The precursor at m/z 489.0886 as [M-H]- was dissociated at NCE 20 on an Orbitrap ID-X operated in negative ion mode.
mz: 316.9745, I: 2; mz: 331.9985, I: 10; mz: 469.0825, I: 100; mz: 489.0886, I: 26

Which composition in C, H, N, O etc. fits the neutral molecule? C23H21Cl2FN4O3
Ion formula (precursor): C23H20Cl2FN4O3-
Fragment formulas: 469.0825 C23H19Cl2N4O3-; 331.9985 C15H8Cl2N3O2-
SMILES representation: C=CC(=O)N1CCC(Oc2cc3c(Nc4ccc(Cl)c(Cl)c4F)ncnc3cc2OC)CC1
So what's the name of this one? Poziotinib
